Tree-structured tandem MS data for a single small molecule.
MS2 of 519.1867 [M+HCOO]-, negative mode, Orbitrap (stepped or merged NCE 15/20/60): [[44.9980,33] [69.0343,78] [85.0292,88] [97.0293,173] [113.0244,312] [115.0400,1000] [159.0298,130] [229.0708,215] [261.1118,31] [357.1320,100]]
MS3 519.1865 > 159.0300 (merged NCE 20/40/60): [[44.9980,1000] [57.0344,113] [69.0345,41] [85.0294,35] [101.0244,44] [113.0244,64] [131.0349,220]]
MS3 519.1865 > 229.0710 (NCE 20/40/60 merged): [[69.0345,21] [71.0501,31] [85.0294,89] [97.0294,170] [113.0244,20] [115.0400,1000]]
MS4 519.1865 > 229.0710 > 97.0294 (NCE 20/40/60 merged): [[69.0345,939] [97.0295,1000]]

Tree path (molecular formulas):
C26H31O11- -(C20H24O6)-> C6H7O5-
C26H31O11- -(C16H18O5)-> C10H13O6- -(C5H8O4)-> C5H5O2-
1. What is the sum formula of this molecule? C25H30O9
2. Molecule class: Terpene lactones
3. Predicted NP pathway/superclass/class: Terpenoids / Sesquiterpenoids
4. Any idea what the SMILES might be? C=C1CC(OC(=O)C(=CCO)COC(=O)C(C)=CCO)C2C(=C)C(=O)OC2C2C(C)C(=O)CC12
5. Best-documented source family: Asteraceae
